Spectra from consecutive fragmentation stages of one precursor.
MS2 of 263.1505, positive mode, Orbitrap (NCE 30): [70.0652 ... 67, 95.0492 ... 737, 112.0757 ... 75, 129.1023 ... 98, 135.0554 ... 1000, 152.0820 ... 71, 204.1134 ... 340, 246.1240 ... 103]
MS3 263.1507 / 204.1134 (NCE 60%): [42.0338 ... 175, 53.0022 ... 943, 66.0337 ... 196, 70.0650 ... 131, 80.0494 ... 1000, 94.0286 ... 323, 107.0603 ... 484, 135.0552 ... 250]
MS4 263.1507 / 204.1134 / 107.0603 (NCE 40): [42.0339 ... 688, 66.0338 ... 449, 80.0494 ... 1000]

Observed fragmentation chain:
C13H19N4O2+, minus C2H5NO gives C11H14N3O+, minus C5H7NO gives C6H7N2+
ADDUCT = [M+H]+
FORMULA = C13H18N4O2
SMILES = C1CCC1(CC(N)=O)NC(=O)c1cnc(C)nc1C
